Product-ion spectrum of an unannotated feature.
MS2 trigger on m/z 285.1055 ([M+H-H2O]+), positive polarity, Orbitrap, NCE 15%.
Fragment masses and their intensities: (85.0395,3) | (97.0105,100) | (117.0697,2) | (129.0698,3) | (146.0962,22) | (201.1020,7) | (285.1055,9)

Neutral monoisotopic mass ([M+H-H2O]+): 285.1055 + 17.0033 = 302.1088 Da
Candidate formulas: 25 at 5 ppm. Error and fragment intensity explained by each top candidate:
C16H18N2O2S -0.4 ppm, 100%
C7H20FN6O2PS -0.7 ppm, 100%
C13H19FN2O3S -4.1 ppm, 100%
Candidate C16H18N2O2S preferred (-0.4 ppm, RDBE 9); candidates such as C13H19FN2O3S achieve the same coverage only with more heteroatom kinds.
Reading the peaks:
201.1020 C12H13N2O+, loss of C4H4S
146.0962 C10H12N+, loss of C6H5NOS
129.0698 C10H9+, loss of C6H8N2OS
97.0105 C5H5S+, loss of C11H12N2O
85.0395 C3H5N2O+, loss of C13H12S
With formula C16H18N2O2S, the structure that explains the spectrum is O=C(NCc1cccs1)NCC1(O)CCc2ccccc21.
